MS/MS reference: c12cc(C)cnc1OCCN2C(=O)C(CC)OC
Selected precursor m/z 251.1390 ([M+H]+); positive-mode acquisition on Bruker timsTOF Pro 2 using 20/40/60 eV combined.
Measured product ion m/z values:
73.0653 14
80.0499 11
81.0573 6
82.0655 4
92.0498 8
94.0656 3
95.0631 3
106.0659 4
109.0526 5
117.0459 3
123.0921 5
133.0766 5
149.0717 3
151.0872 100
191.1188 4
251.1396 93
Collision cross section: 156.0
